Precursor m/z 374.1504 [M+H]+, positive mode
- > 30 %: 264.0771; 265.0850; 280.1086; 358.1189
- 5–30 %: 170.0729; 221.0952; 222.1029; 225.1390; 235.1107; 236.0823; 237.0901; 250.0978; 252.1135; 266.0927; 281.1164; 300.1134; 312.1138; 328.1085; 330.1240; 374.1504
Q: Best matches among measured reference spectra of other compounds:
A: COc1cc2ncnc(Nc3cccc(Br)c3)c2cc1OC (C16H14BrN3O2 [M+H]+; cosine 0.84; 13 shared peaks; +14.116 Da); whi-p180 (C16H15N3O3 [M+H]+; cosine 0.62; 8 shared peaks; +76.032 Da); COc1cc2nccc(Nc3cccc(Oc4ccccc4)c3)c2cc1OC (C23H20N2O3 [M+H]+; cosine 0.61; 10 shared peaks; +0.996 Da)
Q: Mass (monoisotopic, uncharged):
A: 373.1426
Q: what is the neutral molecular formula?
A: C22H19N3O3
Q: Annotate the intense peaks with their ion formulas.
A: 358.1189 C21H16N3O3+; 280.1086 C16H14N3O2+; 264.0771 C15H10N3O2+
Q: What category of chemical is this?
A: Benzene and substituted derivatives / Diphenylethers
Q: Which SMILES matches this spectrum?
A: COc1cc2ncnc(Nc3ccc(Oc4ccccc4)cc3)c2cc1OC
Q: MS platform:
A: Orbitrap ID-X
Q: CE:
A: NCE 60
